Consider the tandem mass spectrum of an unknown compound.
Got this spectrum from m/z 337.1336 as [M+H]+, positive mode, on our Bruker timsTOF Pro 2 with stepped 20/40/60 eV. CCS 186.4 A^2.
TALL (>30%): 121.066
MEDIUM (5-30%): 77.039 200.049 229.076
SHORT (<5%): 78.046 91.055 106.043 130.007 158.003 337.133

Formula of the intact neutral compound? C15H20N4O3S. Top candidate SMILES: S(CC(=O)NCc1ccc(OC)cc1)c1n[nH]c(=O)n1CCC.
